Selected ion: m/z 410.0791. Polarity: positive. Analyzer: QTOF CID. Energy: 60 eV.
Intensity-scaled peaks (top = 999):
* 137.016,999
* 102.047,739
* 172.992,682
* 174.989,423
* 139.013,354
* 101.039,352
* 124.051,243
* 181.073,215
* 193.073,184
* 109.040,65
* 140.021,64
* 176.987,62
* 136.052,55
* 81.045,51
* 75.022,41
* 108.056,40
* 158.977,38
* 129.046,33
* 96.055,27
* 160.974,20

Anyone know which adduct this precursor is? [M+H]+. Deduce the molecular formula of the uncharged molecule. C17H17Cl2N5O3. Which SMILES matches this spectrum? CC(NC(=O)Cn1cnc2c1c(=O)n(C)c(=O)n2C)c1ccc(Cl)cc1Cl. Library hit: N-[1-(2,4-dichlorophenyl)ethyl]-2-(1,3-dimethyl-2,6-dioxo-2,3,6,7-tetrahydro-1H-purin-7-yl)acetamide.
